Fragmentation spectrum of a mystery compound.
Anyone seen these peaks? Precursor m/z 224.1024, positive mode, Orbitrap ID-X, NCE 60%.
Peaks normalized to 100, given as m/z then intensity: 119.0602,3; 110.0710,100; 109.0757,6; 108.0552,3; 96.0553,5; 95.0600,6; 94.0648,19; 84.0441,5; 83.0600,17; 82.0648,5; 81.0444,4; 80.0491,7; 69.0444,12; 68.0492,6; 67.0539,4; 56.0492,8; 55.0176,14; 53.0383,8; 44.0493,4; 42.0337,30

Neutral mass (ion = [M+H]+): 224.1024 - 1.0073 = 223.0951 Da.
With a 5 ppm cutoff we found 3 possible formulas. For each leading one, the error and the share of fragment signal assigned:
C5H14ClN7O +1.3 ppm, 42%
C8H15F2N3S -1.6 ppm, 90%
C10H13N3O3 -2.5 ppm, 100%
Fragment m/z 55.0176 (C3H3O+) is derivable from C10H13N3O3 only; C8H15F2N3S lacks the atoms for it.
Fragment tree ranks C10H13N3O3 first (-2.5 ppm, RDBE 6).
Assign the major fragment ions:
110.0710 C5H8N3+, loss of C5H6O3
83.0600 C4H7N2+, loss of C6H7NO3
80.0491 C5H6N+, loss of C5H8N2O3
69.0444 C3H5N2+, loss of C7H9NO3
68.0492 C4H6N+, loss of C6H8N2O3
56.0492 C3H6N+, loss of C7H8N2O3
55.0176 C3H3O+, loss of C7H11N3O2
53.0383 C4H5+, loss of C6H9N3O3
42.0337 C2H4N+, loss of C8H10N2O3
Substructures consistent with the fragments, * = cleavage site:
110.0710 *CN(*)c1cnn(C)c1
83.0600 *c1cnn(C)c1
69.0444 *c1cnn(*)c1
55.0176 *CCC(*)=O
All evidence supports C10H13N3O3 with the connectivity Cn1cc(N2CC(C(=O)O)CCC2=O)cn1.
